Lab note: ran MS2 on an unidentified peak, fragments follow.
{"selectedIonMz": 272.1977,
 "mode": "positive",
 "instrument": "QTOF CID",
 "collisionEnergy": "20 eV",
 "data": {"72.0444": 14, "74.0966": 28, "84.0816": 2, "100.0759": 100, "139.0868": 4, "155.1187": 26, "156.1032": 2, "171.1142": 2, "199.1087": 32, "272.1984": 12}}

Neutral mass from [M+H]+: 272.1977 - 1.0073 = 271.1904 Da.
Even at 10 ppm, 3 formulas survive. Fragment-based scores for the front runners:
C13H25N3O3 +3.1 ppm, 100%
C11H22FN7 -6.1 ppm, 83%
C13H25F4N -7.0 ppm, 14%
C11H22FN7 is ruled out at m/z 171.1142, a fragment that C13H25N3O3 explains as C8H15N2O2+.
Formula C13H25N3O3 matches the most product ion signal (+3.1 ppm, 3 rings plus double bonds).
Top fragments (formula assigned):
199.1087 C9H15N2O3+, loss of diethylamine (C4H11N)
155.1187 C8H15N2O+, loss of C5H11NO2
139.0868 C7H11N2O+, loss of C6H15NO2
100.0759 C5H10NO+, loss of C8H16N2O2
74.0966 C4H12N+, loss of C9H14N2O3
72.0444 C3H6NO+, loss of C10H20N2O2
In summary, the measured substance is CCN(CC)C(=O)NC1CCN(C(=O)COC)CC1, of composition C13H25N3O3.
